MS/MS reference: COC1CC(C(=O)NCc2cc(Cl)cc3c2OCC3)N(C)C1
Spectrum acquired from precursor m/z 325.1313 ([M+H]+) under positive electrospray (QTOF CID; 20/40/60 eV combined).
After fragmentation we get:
67.043:4
82.066:81
103.055:2
114.092:100
139.031:4
167.027:10
325.132:23
CCS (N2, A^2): 177.4
